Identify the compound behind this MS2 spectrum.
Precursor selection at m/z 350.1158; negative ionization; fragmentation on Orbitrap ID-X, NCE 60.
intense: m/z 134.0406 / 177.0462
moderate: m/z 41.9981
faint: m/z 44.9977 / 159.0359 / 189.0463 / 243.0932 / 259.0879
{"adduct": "[M+HCOO]-", "neutral_mass": "305.1176", "precursor_ion": "C16H17FN3O5-", "fragments": "134.0406 C8H5FN-; 41.9981 CNO-", "diagnostic_ions": "41.9981 = cyanate", "formula": "C15H16FN3O3", "rdbe": "9", "groups": "amide; alcohol; benzene ring; indole; piperidine; aryl fluoride", "smiles": "c1ccc2[nH]c(C(=O)N3CCC(O)(C(N)=O)CC3)cc2c1F"}
